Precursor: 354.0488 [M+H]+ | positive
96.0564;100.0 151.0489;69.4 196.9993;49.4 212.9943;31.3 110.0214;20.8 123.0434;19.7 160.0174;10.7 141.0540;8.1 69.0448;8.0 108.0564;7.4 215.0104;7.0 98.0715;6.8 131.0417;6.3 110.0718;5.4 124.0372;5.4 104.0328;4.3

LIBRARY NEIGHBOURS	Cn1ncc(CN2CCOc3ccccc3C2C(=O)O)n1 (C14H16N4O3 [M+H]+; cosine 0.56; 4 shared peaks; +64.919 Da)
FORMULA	C10H10F3N5O4S
FRAGMENTS	212.9943 C5H4F3N2O2S+, 160.0174 C4H6N3O2S+, 151.0489 C5H6F3N2+
SMILES	Cn1ncc(NS(=O)(=O)c2cnn(CC(F)(F)F)c2)c1C(=O)O
INSTRUMENT	Bruker timsTOF Pro 2
COLLISION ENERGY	40 eV
CCS	175.8
